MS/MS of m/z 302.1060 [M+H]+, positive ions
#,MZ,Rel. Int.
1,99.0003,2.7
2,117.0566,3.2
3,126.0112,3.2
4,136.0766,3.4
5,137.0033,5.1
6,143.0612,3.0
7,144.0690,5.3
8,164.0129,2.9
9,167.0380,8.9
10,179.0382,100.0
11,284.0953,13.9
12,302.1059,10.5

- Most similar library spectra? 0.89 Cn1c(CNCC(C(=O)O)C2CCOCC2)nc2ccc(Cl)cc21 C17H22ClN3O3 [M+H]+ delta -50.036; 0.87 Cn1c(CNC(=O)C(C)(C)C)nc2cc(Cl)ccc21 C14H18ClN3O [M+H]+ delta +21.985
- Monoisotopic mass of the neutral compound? 301.0982
- Candidate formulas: C16H16ClN3O (+1.8 ppm), C12H22Cl2FNO2 (-8.1 ppm), C13H20ClN3OS (-9.4 ppm); 38 CHNOPSFCl formulas within 10 ppm
- Give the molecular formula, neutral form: C16H16ClN3O
- What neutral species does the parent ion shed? H2O (water) to 284.0953
- What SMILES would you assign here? Cn1c(CNc2cccc(CO)c2)nc2cc(Cl)ccc21
- Instrument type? Bruker timsTOF Pro 2
- CE: stepped 20/40/60 eV
- Collision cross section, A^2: 170.8
